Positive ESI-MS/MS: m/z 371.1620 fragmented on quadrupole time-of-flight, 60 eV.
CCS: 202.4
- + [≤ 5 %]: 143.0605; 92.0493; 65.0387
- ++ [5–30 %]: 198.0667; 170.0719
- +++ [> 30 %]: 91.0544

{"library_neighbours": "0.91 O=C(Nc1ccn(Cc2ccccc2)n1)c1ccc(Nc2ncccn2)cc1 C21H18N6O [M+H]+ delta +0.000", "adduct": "[M+H]+", "neutral_mass": "370.1542", "formula": "C21H18N6O", "precursor_ion": "C21H19N6O+", "rdbe": "16", "smiles": "O=C(Nc1cnn(Cc2ccccc2)c1)c1ccc(Nc2ncccn2)cc1"}
